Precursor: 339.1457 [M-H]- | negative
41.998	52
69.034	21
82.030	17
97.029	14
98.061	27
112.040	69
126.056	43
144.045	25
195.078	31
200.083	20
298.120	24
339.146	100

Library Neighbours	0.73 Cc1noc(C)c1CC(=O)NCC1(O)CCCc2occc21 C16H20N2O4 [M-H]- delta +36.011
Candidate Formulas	C10H24N6O5S (+0.3 ppm), C18H28O2S2 (-0.3 ppm), C18H20N4O3 (-1.7 ppm), C15H26F2O4S (+2.9 ppm), C12H25ClN4O5 (+4.8 ppm); 27 CHNOPSFCl formulas within 5 ppm
Formula	C18H20N4O3
Fragments	195.078 C9H11N2O3-; 126.056 C6H8NO2-; 41.998 CNO-
Rdbe	11
Groups	amide; alcohol; benzene ring; pyrazole
Smiles	Cc1noc(C)c1CC(=O)NCC(O)c1ccc(-n2cccn2)cc1
Instrument	Orbitrap ID-X
Collision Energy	stepped or merged NCE 20/30/60
